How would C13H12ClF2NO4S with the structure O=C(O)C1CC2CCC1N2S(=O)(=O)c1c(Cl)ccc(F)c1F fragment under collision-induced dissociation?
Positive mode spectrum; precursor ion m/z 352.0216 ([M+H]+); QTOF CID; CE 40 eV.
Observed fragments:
>30%: m/z 210.943 174.987 146.982 123.068 95.073 94.066
5-30%: m/z 277.984 226.025 138.056 82.030 81.070 81.056 80.050 77.040 68.052 67.042
<5%: m/z 122.062 79.054
CCS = 162.0
